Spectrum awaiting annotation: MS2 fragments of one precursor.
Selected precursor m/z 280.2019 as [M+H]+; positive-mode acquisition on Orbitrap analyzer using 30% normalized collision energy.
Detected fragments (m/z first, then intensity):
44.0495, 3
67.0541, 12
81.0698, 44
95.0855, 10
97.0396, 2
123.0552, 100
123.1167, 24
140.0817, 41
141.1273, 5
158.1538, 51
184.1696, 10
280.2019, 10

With [M+H]+ as the ion type, we get M = 280.2019 - 1.0073 = 279.1946.
Exam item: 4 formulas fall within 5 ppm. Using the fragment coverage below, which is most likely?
C15H25N3O2 -0.2 ppm, 100%
C8H25N9S -2.6 ppm, 23%
C10H26ClN7 +2.9 ppm, 1%
C12H26FN3O3 -4.3 ppm, 23%
m/z 123.0552 unexplained by C8H25N9S; explained by C15H25N3O2 as C6H7N2O+.
best_formula=C15H25N3O2 ppm_error=-0.2 rdbe=5
Given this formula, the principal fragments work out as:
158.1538 C9H20NO+, loss of C6H6N2O
140.0817 C6H10N3O+, loss of C9H16O
123.1167 C9H15+, loss of C6H11N3O2
123.0552 C6H7N2O+, loss of C9H19NO
81.0698 C6H9+, loss of C9H17N3O2
Structure: CC(NC(CCO)C1CCCCC1)c1ccc(=O)[nH]n1 (C15H25N3O2).
Without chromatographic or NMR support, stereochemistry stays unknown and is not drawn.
